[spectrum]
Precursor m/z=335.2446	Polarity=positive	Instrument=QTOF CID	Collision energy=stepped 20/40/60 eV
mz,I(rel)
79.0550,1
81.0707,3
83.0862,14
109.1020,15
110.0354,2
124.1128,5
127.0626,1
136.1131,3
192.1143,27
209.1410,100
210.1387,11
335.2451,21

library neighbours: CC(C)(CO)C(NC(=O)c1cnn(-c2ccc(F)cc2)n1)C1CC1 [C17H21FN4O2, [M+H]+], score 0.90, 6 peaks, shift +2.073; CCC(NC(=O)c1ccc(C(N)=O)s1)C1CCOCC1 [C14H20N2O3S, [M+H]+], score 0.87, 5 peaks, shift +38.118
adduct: [M+H]+
neutral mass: 334.2369
candidate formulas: C11H30N10S (-0.7 ppm), C18H30N4O2 (+1.3 ppm), C16H35N2O3P (-3.6 ppm), C13H31ClN8 (+3.9 ppm), C16H29F3N4 (+8.7 ppm); 14 CHNOPSFCl formulas within 10 ppm
formula: C18H30N4O2
smiles: Cc1c(C(=O)NC(C2CC2)C(C)(C)CO)nnn1CC1CCCC1
